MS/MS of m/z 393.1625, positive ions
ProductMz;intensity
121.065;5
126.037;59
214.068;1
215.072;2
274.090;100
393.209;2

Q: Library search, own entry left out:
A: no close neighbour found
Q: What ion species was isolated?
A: [M+H]+
Q: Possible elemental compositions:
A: C13H22F2N8O2S (-0.6 ppm), C20H22F2N2O4 (+1.2 ppm), C23H24N2O2S (-1.6 ppm), C16H27ClFN4O2P (+2.1 ppm), C16H29F4O2PS (-2.5 ppm); 61 CHNOPSFCl formulas within 5 ppm
Q: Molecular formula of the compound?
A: C23H24N2O2S
Q: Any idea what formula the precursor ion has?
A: C23H25N2O2S+
Q: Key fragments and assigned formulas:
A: 274.090 C15H16NO2S+; 126.037 C6H8NS+; 121.065 C8H9O+
Q: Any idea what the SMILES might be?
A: COc1ccc(CC(=O)NCC(c2cccs2)N2CCc3ccccc32)cc1
Q: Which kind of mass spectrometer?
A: Orbitrap ID-X
Q: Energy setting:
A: 20% (normalized)
